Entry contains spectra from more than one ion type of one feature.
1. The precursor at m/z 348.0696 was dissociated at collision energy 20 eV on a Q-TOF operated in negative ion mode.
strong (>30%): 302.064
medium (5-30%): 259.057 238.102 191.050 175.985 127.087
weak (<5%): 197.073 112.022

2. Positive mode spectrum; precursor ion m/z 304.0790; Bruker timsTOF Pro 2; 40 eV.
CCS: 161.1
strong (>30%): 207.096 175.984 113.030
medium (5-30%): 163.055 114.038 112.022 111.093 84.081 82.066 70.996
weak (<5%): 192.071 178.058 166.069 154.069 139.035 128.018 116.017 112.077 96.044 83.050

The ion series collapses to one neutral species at 303.0714 from 348.0696 as [M+HCOO]-, 303.0717 from 304.0790 as [M+H]+.
1. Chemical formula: C11H17N3O3S2
2. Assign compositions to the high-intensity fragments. from the [M+HCOO]- precursor, 302.064 C11H16N3O3S2-, 259.057 C10H15N2O2S2-, 191.050 C6H11N2O3S-, 175.985 C5H6NO2S2-, 127.087 C6H11N2O-
3. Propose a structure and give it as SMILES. Cc1nc(C)c(S(=O)(=O)N2CC(C)C(C(N)=O)C2)s1
